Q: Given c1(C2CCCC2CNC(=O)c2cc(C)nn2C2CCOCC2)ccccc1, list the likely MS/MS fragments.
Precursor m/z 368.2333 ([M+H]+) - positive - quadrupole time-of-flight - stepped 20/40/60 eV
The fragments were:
81.071 6
91.055 38
109.040 97
117.070 6
123.056 9
126.067 10
129.071 3
159.117 4
176.144 7
284.177 100
296.176 19
368.234 92
